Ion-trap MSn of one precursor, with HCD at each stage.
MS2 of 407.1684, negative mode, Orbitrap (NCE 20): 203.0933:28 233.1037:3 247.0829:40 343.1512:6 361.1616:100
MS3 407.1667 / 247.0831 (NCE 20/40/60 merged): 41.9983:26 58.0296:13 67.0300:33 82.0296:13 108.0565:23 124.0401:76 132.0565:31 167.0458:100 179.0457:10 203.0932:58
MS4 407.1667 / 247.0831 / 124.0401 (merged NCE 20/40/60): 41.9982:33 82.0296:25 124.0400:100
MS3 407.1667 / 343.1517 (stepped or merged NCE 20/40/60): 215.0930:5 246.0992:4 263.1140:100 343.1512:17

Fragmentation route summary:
C17H23N6O6-, minus C6H12N2O3 gives C11H11N4O3-, minus C5H5N3O gives C6H6NO2-
C17H23N6O6-, minus CH4O3 gives C16H19N6O3-
{"adduct": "[M+HCOO]-", "formula": "C16H22N6O4", "np_class": "Amino acids and Peptides; Small peptides", "smiles": "C(=O)(C(Cc1cnc[nH]1)NC(=O)C1CCC(=O)N1)N1CCCC1C(N)=O", "name": "protirelin"}
